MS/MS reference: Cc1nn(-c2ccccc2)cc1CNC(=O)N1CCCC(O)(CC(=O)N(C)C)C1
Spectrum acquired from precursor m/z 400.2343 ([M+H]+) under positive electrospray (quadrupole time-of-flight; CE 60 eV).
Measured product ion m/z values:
strong (>30%): 171.092
medium (5-30%): 77.039 96.081 103.055 130.066 156.069
weak (<5%): 104.052 118.066 119.062 128.050 128.063 143.061 144.082 155.062 159.092 170.084 195.113 213.124
